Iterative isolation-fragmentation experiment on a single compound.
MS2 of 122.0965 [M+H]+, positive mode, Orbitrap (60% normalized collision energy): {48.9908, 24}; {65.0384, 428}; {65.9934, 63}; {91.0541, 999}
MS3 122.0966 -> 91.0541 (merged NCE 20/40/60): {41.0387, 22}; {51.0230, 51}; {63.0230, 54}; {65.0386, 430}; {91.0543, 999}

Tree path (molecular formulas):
C8H12N+ -(CH5N)-> C7H7+
Anyone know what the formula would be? C8H11N. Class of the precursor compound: Benzenoids > Benzene and substituted derivatives > Phenylmethylamines. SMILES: CNCc1ccccc1. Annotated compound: N-methylbenzylamine.
